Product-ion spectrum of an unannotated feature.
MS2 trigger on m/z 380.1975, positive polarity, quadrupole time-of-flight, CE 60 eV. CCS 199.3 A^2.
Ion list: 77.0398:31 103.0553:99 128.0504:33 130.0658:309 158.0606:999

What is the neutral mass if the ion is [M+H]+? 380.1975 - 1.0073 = 379.1902 Da.
Accurate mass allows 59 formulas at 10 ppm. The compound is C22H25N3O3 (+1.7 ppm, 12 rings plus double bonds).
How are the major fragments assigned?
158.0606 C10H8NO+, loss of C12H18N2O2
130.0658 C9H8N+, loss of C13H18N2O3; indolylmethyl (quinolinium)
128.0504 C9H6N+, loss of C13H20N2O3
77.0398 C6H5+, loss of C16H21N3O3; phenyl
Suggested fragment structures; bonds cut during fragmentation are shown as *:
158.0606 *C(=O)c1cn(C)c2ccccc12
130.0658 *c1cn(C)c2ccccc12
128.0504 *c1cn(C)c2ccccc12
Annotation: Cc1cc(C(=O)NC2CCN(C(=O)c3cn(C)c4ccccc34)CC2)c(C)o1, C22H25N3O3
